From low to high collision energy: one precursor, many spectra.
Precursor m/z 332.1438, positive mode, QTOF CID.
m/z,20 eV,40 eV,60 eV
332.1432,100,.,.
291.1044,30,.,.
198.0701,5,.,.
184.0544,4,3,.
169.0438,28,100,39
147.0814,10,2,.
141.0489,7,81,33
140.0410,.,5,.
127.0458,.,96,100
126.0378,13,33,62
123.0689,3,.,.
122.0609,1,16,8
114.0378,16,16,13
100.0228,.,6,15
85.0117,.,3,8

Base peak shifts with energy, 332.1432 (C17H22N3O2S+) first, then 127.0458 (C6H9NS+) at the top of the ramp.
1. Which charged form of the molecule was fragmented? [M+H]+
2. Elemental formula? C17H21N3O2S
3. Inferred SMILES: C=CCOc1ccccc1CNC(=O)NCc1sc(C)nc1C
